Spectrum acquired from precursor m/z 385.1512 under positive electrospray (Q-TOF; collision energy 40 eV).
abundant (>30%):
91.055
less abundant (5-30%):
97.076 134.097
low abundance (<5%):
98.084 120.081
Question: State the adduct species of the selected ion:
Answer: [M+H]+
Question: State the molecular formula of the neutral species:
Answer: C17H22F2N4O2S
Question: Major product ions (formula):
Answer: 134.097 C9H12N+, 97.076 C5H9N2+, 91.055 C7H7+
Question: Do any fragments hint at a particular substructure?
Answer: 91.055 = benzyl/tropylium
Question: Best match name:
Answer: 4-benzyl-1-{[1-(2,2-difluoroethyl)-1H-pyrazol-4-yl]sulfonyl}-2-methylpiperazine
Question: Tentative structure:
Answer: CC1CN(Cc2ccccc2)CCN1S(=O)(=O)c1cnn(CC(F)F)c1
